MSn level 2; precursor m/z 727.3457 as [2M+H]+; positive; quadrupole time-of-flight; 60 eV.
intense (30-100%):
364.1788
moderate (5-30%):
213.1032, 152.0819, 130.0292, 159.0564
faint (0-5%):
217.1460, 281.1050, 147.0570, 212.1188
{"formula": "C20H21N5O2", "fragments": "364.1788 C20H22N5O2+, 213.1032 C13H13N2O+, 159.0564 C9H7N2O+, 152.0819 C7H10N3O+, 130.0292 C8H4NO+", "groups": "amide; nitrile; benzene ring; piperidine", "smiles": "C1CCN1c1cnn(C2CCCN(C(=O)c3ccccc3C#N)C2)c(=O)c1"}
